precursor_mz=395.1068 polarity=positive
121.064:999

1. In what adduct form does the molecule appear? [M+H]+
2. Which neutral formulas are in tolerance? C21H18N2O4S (+2.0 ppm), C14H22ClF3O7 (-2.8 ppm), C19H21ClFN2O2P (-4.6 ppm); 94 CHNOPSFCl formulas within 5 ppm
3. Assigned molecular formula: C21H18N2O4S
4. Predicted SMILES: O(C)c1ccc(CN(C2=NS(=O)(=O)c3ccccc32)c2ccc(O)cc2)cc1
5. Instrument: Orbitrap ID-X
6. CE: NCE 15
